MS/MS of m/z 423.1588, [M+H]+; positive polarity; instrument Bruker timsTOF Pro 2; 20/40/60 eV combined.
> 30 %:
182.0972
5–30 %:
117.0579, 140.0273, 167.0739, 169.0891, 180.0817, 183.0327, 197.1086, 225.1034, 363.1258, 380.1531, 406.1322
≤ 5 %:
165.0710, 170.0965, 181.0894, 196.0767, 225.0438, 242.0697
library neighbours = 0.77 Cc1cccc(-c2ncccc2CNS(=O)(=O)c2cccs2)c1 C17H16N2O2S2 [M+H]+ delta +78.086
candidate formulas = C23H23ClN4O2 (+1.3 ppm), C11H25F3N8O2S2 (+5.0 ppm), C12H27FN4O9S (+7.7 ppm), C13H27FN2O12 (-7.8 ppm), C23H22N2O6 (+8.9 ppm); 194 CHNOPSFCl formulas within 10 ppm
formula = C23H23ClN4O2
smiles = c1cccc2[nH]cc(C3=CCN(C(=O)CC(NC(N)=O)c4ccccc4Cl)CC3)c12
name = [1-(2-chlorophenyl)-3-[4-(1H-indol-3-yl)-1,2,3,6-tetrahydropyridin-1-yl]-3-oxopropyl]urea
